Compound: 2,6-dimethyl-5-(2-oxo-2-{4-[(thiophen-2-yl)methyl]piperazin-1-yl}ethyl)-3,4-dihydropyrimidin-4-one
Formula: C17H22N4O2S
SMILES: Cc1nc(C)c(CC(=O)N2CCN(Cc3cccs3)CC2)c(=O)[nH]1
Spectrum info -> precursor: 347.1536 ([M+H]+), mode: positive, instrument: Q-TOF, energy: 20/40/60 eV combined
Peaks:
mz,intensity
347.155,24
185.091,3
183.096,46
165.066,34
137.071,59
99.007,5
97.011,100
96.045,12
85.076,5
Ion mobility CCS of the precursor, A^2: 177.5
